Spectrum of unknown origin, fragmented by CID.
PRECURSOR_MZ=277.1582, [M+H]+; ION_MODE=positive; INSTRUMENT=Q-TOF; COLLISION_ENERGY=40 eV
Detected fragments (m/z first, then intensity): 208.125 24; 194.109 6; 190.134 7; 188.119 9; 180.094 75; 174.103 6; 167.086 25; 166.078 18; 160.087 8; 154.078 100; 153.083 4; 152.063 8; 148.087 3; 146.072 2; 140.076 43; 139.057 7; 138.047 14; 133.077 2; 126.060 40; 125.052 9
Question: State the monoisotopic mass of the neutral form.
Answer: 276.1499
Question: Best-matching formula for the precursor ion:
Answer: C13H18FN6+
Question: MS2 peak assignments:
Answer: 208.125 C11H15FN3+; 188.119 C11H14N3+; 180.094 C9H11FN3+; 166.078 C8H9FN3+; 154.078 C7H9FN3+; 138.047 C6H5FN3+; 126.060 C6H7FN2+; 125.052 C6H6FN2+
Question: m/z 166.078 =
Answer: C8H9FN3+
Question: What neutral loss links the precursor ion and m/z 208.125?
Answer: C2H3N3
Question: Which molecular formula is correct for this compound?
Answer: C13H17FN6
Question: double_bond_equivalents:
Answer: 8
Question: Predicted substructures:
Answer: piperidine; pyrimidine; aryl fluoride
Question: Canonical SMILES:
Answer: CCc1ncnc(N2CCC(n3ccnn3)CC2)c1F
